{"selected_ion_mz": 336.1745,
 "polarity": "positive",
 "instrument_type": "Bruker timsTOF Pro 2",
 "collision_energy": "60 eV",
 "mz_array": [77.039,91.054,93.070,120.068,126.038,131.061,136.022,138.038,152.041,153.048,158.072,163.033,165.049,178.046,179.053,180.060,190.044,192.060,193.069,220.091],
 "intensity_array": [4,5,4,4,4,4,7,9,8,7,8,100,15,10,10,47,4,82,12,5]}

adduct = [M+H]+
neutral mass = 335.1667
precursor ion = C17H26N3O2S+
fragments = 220.091 C11H14N3S+; 192.060 C9H10N3S+; 180.060 C8H10N3S+; 165.049 C8H9N2S+; 163.033 C8H7N2S+
formula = C17H25N3O2S
rdbe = 7
groups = alcohol, aniline nitrogen, thiophene, pyrimidine
smiles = Cc1sc2ncnc(NCC(C)(C)C3(O)CCCOC3)c2c1C
